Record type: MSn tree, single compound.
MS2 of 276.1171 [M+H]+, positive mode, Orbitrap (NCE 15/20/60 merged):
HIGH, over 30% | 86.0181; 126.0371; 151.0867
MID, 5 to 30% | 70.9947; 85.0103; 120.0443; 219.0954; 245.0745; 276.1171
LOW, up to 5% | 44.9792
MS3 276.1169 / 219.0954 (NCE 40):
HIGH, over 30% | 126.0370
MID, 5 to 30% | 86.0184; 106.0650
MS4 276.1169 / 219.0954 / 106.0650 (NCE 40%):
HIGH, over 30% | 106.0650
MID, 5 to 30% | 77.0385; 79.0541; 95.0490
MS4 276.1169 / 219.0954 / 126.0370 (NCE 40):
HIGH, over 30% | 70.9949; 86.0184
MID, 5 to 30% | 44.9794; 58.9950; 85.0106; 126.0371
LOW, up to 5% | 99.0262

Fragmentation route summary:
C14H18N3OS+, minus C2H3NO gives C12H15N2S+, minus C5H7NS gives C7H8N+
C14H18N3OS+, minus C2H3NO gives C12H15N2S+, minus C6H7N gives C6H8NS+
What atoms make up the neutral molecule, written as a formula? C14H17N3OS. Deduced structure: CNC(=O)c1ccc(NCc2nc(C)c(C)s2)cc1.
